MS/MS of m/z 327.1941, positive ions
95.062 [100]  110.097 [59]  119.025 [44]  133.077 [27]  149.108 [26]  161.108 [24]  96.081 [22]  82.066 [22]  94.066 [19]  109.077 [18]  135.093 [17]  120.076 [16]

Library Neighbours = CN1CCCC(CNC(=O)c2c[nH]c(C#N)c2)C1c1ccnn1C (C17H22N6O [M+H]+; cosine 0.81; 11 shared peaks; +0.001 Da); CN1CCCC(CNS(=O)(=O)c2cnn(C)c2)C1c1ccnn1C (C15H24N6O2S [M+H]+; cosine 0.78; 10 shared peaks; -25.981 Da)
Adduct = [M+H]+
Formula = C17H22N6O
Fragments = 119.025 C6H3N2O+; 110.097 C7H12N+; 95.062 C5H7N2+
Rdbe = 10
Smiles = C(NC(=O)c1cc(C#N)c[nH]1)C1CCCN(C)C1c1ccnn1C
Instrument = Bruker timsTOF Pro 2
Collision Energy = 60 eV
Ccs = 187.3
